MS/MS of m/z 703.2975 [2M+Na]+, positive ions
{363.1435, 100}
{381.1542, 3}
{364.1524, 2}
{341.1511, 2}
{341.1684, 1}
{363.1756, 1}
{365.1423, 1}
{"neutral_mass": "340.1535", "formula": "C18H20N4O3", "instrument": "Bruker timsTOF Pro 2", "collision_energy": "20/40/60 eV combined", "ccs": "240.7"}
